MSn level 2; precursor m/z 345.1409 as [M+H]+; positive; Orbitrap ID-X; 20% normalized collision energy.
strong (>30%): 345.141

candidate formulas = C10H20F3N6O2P (-0.4 ppm), C14H24N4O2S2 (-1.3 ppm), C16H25ClN2O2S (+3.2 ppm), C22H17FN2O (+3.3 ppm); 36 CHNOPSFCl formulas within 5 ppm
formula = C14H24N4O2S2
